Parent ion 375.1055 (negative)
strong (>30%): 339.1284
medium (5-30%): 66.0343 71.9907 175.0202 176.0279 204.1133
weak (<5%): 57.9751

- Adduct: [M+Cl]-
- Give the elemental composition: C18H20N4OS
- MS2 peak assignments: 339.1284 C18H19N4OS-; 66.0343 C4H4N-
- Structural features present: amide, pyridine, thiazole
- SMILES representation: CC(C)CC(C(=O)Nc1nc(-c2cccnc2)cs1)n1cccc1
- Which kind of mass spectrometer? Orbitrap ID-X
- CE: merged NCE 15/20/60
